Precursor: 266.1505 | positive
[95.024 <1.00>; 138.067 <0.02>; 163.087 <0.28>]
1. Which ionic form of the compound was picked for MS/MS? [M+H]+
2. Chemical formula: C13H19N3O3
3. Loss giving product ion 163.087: C4H9NO2
4. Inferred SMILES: CN(CCC(=O)O)C(=O)c1ccn(C2CCCC2)n1
5. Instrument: Bruker timsTOF Pro 2
6. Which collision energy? 40 eV
